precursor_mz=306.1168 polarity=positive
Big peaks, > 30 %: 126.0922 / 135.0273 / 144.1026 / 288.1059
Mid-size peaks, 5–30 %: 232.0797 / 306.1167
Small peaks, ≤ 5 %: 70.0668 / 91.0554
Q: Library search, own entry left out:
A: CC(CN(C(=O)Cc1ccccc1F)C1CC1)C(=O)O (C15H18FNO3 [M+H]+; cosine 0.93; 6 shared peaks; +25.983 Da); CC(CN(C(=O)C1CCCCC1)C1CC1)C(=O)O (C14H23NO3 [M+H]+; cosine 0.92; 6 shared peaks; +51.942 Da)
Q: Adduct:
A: [M+H]+
Q: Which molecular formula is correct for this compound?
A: C16H19NO3S
Q: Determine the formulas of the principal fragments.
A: 288.1059 C16H18NO2S+; 144.1026 C7H14NO2+; 135.0273 C8H7S+
Q: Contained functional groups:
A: carboxylic acid; amide; thioether; benzene ring
Q: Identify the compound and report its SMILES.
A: CC(CN(C(=O)C1CSc2ccccc21)C1CC1)C(=O)O
Q: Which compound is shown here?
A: 3-[N-cyclopropyl-1-(2,3-dihydro-1-benzothiophen-3-yl)formamido]-2-methylpropanoic acid
Q: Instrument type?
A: Bruker timsTOF Pro 2
Q: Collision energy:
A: 20 eV
Q: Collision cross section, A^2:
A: 165.3
